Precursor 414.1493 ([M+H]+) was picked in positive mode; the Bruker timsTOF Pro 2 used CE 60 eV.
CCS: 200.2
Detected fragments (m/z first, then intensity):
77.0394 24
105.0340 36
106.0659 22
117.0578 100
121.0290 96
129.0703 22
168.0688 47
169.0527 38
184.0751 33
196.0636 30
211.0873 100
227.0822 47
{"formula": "C21H23N3O4S", "smiles": "CN(C(=O)c1cccc(S(=O)(=O)N2CC3CC4CC3C2C4O)c1)c1ccccn1"}
